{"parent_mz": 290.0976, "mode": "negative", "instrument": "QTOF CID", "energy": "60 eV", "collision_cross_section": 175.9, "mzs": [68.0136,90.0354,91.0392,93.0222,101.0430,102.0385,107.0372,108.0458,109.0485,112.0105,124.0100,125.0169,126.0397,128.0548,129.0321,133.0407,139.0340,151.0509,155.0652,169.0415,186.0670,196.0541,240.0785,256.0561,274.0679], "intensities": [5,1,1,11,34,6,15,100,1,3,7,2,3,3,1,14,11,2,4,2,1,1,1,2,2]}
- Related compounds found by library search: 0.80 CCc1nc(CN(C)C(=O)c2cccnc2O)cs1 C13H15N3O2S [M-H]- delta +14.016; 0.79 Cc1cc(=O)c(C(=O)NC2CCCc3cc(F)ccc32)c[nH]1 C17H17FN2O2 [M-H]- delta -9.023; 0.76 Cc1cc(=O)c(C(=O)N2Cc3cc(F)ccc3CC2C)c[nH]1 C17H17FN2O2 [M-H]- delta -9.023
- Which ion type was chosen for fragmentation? [M-H]-
- Which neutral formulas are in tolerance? C9H20F3N3S2 (-0.7 ppm), C9H12F3N7O (-2.3 ppm), C14H17N3O2S (+2.5 ppm), C7H17F3N5O2P (-8.0 ppm); 35 CHNOPSFCl formulas within 10 ppm
- Molecular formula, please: C14H17N3O2S
- What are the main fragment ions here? 139.0340 C6H7N2S-; 133.0407 C7H5N2O-; 108.0458 C6H6NO-; 107.0372 C6H5NO-; 93.0222 C5H3NO-
- Assigned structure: O=c1cc(C)[nH]cc1C(=O)NCc1csc(C(C)C)n1
- Library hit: 6-methyl-4-oxo-N-{[2-(propan-2-yl)-1,3-thiazol-4-yl]methyl}-1,4-dihydropyridine-3-carboxamide
